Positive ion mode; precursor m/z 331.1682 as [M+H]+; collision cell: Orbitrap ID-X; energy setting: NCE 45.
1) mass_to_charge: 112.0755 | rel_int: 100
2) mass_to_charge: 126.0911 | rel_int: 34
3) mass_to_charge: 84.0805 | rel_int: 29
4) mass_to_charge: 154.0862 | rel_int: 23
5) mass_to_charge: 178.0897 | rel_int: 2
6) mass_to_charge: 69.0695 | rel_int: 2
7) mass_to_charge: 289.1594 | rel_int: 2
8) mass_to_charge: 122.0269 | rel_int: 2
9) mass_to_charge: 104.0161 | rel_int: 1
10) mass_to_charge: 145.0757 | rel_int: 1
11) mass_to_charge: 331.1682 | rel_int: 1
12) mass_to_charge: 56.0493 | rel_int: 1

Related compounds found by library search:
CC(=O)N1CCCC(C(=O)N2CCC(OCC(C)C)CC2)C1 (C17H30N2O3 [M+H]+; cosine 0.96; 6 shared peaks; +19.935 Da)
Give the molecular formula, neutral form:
C15H26N2O4S
Characteristic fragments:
84.0805 = tetrahydropyridinium (piperidine type)
What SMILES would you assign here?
CC(=O)N1CCCC(C(=O)N2CCC(C)(C)S(=O)(=O)CC2)C1
